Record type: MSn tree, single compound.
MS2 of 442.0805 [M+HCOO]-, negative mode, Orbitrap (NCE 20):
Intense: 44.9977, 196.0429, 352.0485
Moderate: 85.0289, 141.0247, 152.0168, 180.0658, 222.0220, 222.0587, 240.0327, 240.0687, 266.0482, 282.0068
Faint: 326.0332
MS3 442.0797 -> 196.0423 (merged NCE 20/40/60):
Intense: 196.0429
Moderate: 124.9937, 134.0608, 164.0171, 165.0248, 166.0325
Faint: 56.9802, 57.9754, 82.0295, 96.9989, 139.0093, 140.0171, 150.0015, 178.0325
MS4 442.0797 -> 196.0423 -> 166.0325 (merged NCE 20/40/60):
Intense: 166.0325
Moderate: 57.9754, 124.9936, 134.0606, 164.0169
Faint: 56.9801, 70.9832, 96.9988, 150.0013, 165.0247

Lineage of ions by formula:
C18H20NO10S- -(C9H10O8)-> C9H10NO2S- -(CH2O)-> C8H8NOS-
{"formula": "C17H19NO8S", "class": "Carboxylic acids and derivatives / Amino acids, peptides, and analogues", "name": "Faropenem daloxate", "smiles": "C1(C2CCCO2)=C(C(=O)OCc2oc(=O)oc2C)N2C(=O)C(C(C)O)C2S1"}
